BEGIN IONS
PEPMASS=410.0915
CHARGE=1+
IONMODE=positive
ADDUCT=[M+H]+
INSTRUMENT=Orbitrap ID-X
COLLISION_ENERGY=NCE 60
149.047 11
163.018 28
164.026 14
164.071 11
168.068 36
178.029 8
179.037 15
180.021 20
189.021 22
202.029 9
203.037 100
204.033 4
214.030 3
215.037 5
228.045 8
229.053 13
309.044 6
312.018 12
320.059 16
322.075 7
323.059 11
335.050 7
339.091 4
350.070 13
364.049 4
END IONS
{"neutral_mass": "409.0829", "precursor_ion": "C21H17ClN3O4+", "fragments": "364.049 C19H11ClN3O3+; 350.070 C19H13ClN3O2+; 322.075 C18H13ClN3O+; 320.059 C18H11ClN3O+", "formula": "C21H16ClN3O4", "rdbe": "15", "groups": "carboxylic acid; methoxy; benzene ring; pyridine; pyrazole; aryl chloride", "smiles": "c12cc(Cl)ccc1c(-n1nc(C(=O)O)cc1-c1c(OC)cccc1OC)ccn2"}
